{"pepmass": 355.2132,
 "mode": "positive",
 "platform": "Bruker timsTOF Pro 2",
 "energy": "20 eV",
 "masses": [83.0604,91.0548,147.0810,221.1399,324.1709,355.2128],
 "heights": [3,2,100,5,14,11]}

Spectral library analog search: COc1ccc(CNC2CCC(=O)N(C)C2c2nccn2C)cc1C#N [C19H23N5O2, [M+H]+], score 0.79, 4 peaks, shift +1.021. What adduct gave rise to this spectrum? [M+H]+. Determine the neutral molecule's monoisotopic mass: 354.2056. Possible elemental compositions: C20H26N4O2 (+1.0 ppm), C15H26F4N4O (+4.7 ppm), C17H32F2O3S (+5.4 ppm), C18H25F3N4 (+7.9 ppm), C17H27F5N2 (-9.9 ppm); 39 CHNOPSFCl formulas within 10 ppm. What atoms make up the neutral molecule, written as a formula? C20H26N4O2. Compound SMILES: COc1ccccc1C=CCNC1CCC(=O)N(C)C1c1nccn1C.
